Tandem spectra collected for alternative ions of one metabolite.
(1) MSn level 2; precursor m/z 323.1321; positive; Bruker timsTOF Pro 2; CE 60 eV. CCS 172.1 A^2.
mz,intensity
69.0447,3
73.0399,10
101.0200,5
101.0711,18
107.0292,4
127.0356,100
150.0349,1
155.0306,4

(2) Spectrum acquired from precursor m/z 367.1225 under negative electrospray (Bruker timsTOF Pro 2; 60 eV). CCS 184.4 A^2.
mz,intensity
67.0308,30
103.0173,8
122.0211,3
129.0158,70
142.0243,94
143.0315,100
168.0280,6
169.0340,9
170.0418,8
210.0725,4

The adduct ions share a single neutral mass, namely 322.1248 from 323.1321 as [M+H]+, 322.1243 from 367.1225 as [M+HCOO]-.
Suggest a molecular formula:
C15H16F2N4O2
What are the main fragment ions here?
from the [M+H]+ precursor, 127.0356 C7H5F2+, 107.0292 C7H4F+, 101.0711 C4H9N2O+, 101.0200 C5H3F2+, 73.0399 C2H5N2O+
2D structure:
O=C(NCCCn1ccnc1)NC1COc2cc(F)cc(F)c21
